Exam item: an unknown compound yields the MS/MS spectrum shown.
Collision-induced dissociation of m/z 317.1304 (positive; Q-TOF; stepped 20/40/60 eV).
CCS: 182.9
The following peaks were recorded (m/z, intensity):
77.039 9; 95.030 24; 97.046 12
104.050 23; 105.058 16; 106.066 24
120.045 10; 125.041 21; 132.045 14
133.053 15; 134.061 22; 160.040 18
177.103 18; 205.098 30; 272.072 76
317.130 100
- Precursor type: [M+H]+
- Elemental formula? C17H17FN2O3
- SMILES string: CCNC(=O)c1cccc(NC(=O)COc2cccc(F)c2)c1
